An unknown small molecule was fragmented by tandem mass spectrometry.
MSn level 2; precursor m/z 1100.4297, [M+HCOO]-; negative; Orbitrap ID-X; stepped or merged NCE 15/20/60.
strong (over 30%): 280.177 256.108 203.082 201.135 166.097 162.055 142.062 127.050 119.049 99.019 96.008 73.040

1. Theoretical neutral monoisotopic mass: 1055.4317
2. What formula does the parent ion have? C47H66N13O14S2-
3. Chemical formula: C46H65N13O12S2
4. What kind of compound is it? Amino acids, peptides, and analogues
5. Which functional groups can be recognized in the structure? amide, lactam, phenol, primary amine, benzene ring, pyrrolidine
6. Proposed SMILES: c1ccccc1CC1NC(=O)C(Cc2ccc(O)cc2)NC(=O)C(N)CSSCC(C(=O)N2CCCC2C(=O)NC(CCCCN)C(=O)NCC(N)=O)NC(=O)C(CC(N)=O)NC(=O)C(CCC(N)=O)NC1=O
7. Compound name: Lypressin
